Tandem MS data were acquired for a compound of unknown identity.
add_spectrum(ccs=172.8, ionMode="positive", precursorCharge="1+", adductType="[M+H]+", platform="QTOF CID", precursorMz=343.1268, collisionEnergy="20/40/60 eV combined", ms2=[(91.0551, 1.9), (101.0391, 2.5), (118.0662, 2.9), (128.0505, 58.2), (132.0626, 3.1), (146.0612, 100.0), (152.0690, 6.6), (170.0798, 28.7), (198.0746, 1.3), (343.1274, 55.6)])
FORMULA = C16H17F3N2O3
SMILES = O=C1CC(C(=O)N2CCC(O)(C(F)(F)F)CC2)c2ccccc2N1
